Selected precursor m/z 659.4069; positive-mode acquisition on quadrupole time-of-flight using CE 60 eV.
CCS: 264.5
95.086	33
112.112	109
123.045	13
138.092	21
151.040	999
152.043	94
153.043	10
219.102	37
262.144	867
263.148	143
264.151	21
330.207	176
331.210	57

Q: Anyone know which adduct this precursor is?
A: [2M+H]+
Q: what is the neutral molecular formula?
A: C20H27NO3
Q: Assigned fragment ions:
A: 330.207 C20H28NO3+, 262.144 C15H20NO3+, 151.040 C8H7O3+
Q: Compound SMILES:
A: COc1cc(C(=O)N2CCCC2C2CC2)ccc1OC1CCCC1
